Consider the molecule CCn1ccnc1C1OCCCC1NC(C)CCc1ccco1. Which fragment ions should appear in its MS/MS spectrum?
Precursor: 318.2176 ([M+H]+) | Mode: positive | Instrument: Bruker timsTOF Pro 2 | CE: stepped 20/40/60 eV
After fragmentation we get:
81.034:13[C5H5O+] 81.045:18[C4H5N2+] 82.053:14[C4H6N2+] 84.081:12[C5H10N+] 109.076:52[C6H9N2+] 111.091:6[C6H11N2+] 123.090:6 126.092:27[C7H12NO+] 151.087:15[C8H11N2O+] 179.118:75[C10H15N2O+] 318.218:100[C18H28N3O2+]
Collision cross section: 171.7
